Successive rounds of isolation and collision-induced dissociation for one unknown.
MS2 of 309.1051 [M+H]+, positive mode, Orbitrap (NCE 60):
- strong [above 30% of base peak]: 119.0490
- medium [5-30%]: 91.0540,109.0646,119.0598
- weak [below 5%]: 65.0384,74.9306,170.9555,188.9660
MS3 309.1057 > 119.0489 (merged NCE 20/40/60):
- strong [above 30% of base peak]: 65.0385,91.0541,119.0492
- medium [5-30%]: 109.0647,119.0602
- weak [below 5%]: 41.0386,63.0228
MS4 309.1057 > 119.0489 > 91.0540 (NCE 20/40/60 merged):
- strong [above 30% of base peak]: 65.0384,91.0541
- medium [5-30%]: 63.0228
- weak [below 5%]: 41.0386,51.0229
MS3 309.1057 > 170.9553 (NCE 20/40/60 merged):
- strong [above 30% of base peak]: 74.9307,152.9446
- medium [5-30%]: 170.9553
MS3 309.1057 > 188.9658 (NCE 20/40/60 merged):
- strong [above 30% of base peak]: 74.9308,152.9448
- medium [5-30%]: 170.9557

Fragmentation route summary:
C18H17N2OS+ -(C10H10N2S)-> C8H7O+ -(CO)-> C7H7+
Q: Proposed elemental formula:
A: C18H16N2OS
Q: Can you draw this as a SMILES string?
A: Cc1ccc(C(=O)Nc2ncc(Cc3ccccc3)s2)cc1
Q: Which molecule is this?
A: N-(5-benzyl-1,3-thiazol-2-yl)-4-methylbenzamide
